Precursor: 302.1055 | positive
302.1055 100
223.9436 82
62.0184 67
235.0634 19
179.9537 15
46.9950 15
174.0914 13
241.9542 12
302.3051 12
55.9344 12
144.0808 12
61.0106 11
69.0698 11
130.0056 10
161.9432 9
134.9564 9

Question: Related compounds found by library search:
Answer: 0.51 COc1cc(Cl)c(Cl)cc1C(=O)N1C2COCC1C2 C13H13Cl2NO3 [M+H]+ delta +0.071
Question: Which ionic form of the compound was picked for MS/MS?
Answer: [M+H-H2O]+
Question: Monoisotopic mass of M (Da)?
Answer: 319.1088
Question: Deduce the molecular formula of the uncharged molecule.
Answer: C16H18ClN3O2
Question: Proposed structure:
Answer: O=C(CC1(n2cccc2)CCOCC1)Nc1ccc(Cl)cn1
Question: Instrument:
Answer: Orbitrap ID-X, MSn scans merged into one pseudo-MS2
Question: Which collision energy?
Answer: stepped or merged NCE 20/40/45/60
